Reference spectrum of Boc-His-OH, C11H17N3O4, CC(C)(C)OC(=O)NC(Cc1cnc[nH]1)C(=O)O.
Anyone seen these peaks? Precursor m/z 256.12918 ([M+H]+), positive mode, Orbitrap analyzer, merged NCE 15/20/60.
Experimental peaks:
82.05230 / 4; 83.05997 / 20; 93.04434 / 13; 95.06000 / 6; 110.07091 / 81; 156.07651 / 100; 200.06662 / 56; 256.12907 / 2
